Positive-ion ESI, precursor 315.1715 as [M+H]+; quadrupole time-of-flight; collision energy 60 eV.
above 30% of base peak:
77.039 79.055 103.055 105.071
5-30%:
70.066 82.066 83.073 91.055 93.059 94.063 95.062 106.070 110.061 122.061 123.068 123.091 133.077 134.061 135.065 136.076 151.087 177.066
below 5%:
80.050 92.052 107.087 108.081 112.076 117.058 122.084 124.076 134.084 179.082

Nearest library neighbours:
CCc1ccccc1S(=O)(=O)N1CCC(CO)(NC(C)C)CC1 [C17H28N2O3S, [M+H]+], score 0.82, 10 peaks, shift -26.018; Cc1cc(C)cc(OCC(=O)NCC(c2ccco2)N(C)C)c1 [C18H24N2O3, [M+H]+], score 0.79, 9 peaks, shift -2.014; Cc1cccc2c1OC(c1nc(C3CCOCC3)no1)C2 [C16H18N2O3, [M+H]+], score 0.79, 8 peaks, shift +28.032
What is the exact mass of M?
314.1630
Write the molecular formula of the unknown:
C18H22N2O3
Proposed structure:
c1(C)cc(C)ccc1OCC(=O)N1CCCC1c1cc(C)on1
